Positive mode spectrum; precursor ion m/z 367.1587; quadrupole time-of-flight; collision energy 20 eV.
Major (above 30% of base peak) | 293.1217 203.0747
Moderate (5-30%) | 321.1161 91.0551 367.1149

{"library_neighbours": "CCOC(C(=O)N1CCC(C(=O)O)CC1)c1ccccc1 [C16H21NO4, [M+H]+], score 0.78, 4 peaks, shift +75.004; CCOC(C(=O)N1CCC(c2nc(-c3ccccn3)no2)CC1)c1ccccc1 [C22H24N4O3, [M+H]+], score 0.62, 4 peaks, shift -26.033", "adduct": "[M+H]+", "candidate_formulas": "C17H20F2N4O3 (+2.9 ppm), C12H26F4N4S2 (-5.7 ppm), C16H22N4O6 (-6.9 ppm), C15H28FN2O3PS (-7.7 ppm), C17H32ClO2PS (-9.5 ppm); 82 CHNOPSFCl formulas within 10 ppm", "formula": "C17H20F2N4O3", "precursor_ion": "C17H21F2N4O3+", "smiles": "CCOC(C(=O)N1CCn2c(nn(CC(F)F)c2=O)C1)c1ccccc1"}
